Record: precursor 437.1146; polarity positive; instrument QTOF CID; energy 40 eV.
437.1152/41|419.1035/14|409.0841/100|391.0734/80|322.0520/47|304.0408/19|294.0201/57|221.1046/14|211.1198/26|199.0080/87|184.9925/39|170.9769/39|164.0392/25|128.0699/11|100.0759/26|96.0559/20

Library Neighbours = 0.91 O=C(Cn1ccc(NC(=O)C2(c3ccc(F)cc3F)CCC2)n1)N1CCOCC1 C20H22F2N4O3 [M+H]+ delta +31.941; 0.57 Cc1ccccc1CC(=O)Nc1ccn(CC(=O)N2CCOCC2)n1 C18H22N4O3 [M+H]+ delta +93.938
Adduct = [M+H]+
Candidate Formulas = C29H15F3O (-0.4 ppm), C20H22Cl2N4O3 (+1.0 ppm), C12H16F3N10O3P (-5.3 ppm), C20H18F6O4 (-8.3 ppm), C19H21N2O8P (+8.6 ppm); 286 CHNOPSFCl formulas within 10 ppm
Formula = C20H22Cl2N4O3
Fragments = 409.0841 C18H19Cl2N4O3+; 391.0734 C18H17Cl2N4O2+; 322.0520 C15H14Cl2N3O+; 294.0201 C13H10Cl2N3O+; 199.0080 C10H9Cl2+; 184.9925 C9H7Cl2+; 170.9769 C8H5Cl2+; 100.0759 C5H10NO+
Diagnostic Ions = 100.0759 = methylene-morpholinium
Groups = amide, benzene ring, morpholine, pyrazole, aryl chloride
Smiles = c1cc(Cl)c(Cl)cc1C1(C(=O)Nc2ccn(CC(=O)N3CCOCC3)n2)CCC1
